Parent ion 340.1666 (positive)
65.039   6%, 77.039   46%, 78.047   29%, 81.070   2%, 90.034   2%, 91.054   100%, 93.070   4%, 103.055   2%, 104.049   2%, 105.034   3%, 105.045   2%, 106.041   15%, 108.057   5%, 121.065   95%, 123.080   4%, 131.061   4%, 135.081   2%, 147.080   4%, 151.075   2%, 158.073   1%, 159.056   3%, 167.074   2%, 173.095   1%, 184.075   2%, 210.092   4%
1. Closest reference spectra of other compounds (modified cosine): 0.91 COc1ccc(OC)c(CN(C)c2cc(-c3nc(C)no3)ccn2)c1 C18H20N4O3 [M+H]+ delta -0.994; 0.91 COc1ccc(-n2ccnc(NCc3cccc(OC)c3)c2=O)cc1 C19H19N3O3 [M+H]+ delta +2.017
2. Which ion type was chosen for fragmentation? [M+H]+
3. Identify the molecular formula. C19H21N3O3
4. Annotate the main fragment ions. 121.065 C8H9O+; 91.054 C7H7+; 77.039 C6H5+
5. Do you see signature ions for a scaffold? 91.054 = benzyl/tropylium, 77.039 = phenyl
6. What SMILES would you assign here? COc1ccc(OC)c(CN(C)C(=O)c2nc(C)n3ccccc23)c1
7. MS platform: Bruker timsTOF Pro 2
8. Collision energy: 60 eV
9. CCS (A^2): 175.2
